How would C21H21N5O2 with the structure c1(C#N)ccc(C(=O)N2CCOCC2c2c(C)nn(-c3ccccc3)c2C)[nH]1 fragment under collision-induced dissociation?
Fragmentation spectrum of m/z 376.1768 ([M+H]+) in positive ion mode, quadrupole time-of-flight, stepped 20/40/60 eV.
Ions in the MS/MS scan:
  Peak m/z  intensity        Ion
  376.1776         14 C21H22N5O2+
  258.1616        100 C15H20N3O+
  215.1188         14 C13H15N2O+
  173.1084         13  C11H13N2+
  118.0660          4
CCS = 196.7
